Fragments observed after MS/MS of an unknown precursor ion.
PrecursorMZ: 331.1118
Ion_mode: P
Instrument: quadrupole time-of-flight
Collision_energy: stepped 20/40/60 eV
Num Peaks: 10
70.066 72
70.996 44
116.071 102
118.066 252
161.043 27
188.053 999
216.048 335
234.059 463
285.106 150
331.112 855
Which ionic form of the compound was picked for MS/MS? [M+H]+. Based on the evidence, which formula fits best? C17H18N2O3S. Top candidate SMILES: Cc1ccc(-c2nc(CC(=O)N3CCCC3C(=O)O)cs2)cc1.
